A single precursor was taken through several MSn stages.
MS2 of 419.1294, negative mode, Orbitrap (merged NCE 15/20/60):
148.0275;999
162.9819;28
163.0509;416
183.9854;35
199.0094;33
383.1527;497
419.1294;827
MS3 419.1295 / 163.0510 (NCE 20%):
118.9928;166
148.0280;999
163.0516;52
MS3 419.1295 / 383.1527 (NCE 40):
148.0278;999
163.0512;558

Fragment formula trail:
C20H21ClFN4O3-, minus C12H14ClFN2O gives C8H7N2O2-
C20H21ClFN4O3-, minus ClH gives C20H20FN4O3-
What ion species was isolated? [M+Cl]-
Write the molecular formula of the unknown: C20H21FN4O3
Which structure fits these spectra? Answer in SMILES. Cn1c(=O)oc2cc(NC(=O)NCC3CCN(c4ccc(F)cc4)C3)ccc21
